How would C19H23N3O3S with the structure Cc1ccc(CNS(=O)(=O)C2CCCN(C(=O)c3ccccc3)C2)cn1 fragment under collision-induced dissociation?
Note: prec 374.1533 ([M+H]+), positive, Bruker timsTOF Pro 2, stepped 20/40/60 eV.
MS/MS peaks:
```
* 77.038 ... 44
* 79.054 ... 4
* 94.066 ... 2
* 105.034 ... 100
* 106.065 ... 44
* 123.092 ... 5
* 188.108 ... 11
* 252.069 ... 4
* 269.096 ... 3
* 374.154 ... 92
```
